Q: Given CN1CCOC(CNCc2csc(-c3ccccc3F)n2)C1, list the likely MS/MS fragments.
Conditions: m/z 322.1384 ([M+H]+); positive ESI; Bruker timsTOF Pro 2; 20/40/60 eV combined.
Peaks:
- dominant (over 30%): 192.029, 322.139
- intermediate (5 to 30%): 70.996, 114.092, 122.041
- minor (up to 5%): 88.076, 100.076
